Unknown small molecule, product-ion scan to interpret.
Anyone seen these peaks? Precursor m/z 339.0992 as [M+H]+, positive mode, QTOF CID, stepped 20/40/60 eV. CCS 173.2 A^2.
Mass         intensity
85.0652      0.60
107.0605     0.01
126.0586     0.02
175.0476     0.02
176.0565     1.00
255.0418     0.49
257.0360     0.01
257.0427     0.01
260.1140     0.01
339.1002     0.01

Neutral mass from [M+H]+: 339.0992 - 1.0073 = 338.0919 Da.
formula_candidates=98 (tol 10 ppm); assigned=C13H17F3N2O3S; error=+2.1 ppm; rdbe=5
Fragment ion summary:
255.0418 C8H10F3N2O2S+, loss of C5H8O
85.0652 C5H9O+, loss of C8H9F3N2O2S
Likely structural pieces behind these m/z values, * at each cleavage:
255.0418 *Nc1cc(C(F)(F)F)ccc1NS(C)(=O)=O
85.0652 *C(=O)CC(C)C
Our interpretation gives N-[2-methanesulfonamido-5-(trifluoromethyl)phenyl]-3-methylbutanamide (C13H17F3N2O3S): CC(C)CC(=O)Nc1cc(C(F)(F)F)ccc1NS(C)(=O)=O
